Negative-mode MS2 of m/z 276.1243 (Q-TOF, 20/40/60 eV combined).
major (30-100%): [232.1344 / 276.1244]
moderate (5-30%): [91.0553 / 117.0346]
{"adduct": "[M-H]-", "neutral_mass": "277.1314", "formula": "C15H19NO4", "smiles": "CC1CCOCCN1C(=O)Cc1cccc(C(=O)O)c1", "name": "3-[2-(5-methyl-1,4-oxazepan-4-yl)-2-oxoethyl]benzoic acid"}
